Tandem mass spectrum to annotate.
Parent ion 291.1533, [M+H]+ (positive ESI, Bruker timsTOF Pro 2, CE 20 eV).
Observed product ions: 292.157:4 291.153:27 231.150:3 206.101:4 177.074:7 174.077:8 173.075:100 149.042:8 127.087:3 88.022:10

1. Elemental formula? C16H22N2OS
2. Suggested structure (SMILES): CC1SCCN(CC(=O)NC2CC2)C1c1ccccc1
